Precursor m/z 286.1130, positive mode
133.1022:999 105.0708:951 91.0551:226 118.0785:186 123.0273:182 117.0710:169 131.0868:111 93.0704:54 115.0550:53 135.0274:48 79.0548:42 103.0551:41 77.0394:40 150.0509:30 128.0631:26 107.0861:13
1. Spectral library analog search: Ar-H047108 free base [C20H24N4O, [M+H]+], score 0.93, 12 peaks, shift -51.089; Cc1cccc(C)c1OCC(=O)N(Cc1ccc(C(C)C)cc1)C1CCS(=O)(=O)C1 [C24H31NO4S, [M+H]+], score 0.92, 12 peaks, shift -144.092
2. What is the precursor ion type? [M+H]+
3. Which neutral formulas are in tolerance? C10H18ClF2N3O2 (+0.6 ppm), C11H16FN5OS (-0.8 ppm), C12H22Cl2FNO (-1.8 ppm), C14H15N5S (+3.2 ppm); 27 CHNOPSFCl formulas within 10 ppm
4. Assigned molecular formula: C14H15N5S
5. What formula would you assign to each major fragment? 133.1022 C10H13+; 131.0868 C10H11+; 123.0273 C7H7S+; 118.0785 C9H10+; 117.0710 C9H9+; 105.0708 C8H9+; 93.0704 C7H9+; 91.0551 C7H7+
6. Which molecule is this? 6-({[4-(propan-2-yl)phenyl]methyl}sulfanyl)-[1,2,3,4]tetrazolo[1,5-b]pyridazine
7. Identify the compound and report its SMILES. CC(C)c1ccc(CSc2ccc3nnnn3n2)cc1
8. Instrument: Bruker timsTOF Pro 2
9. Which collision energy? 40 eV
10. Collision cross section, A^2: 174.4
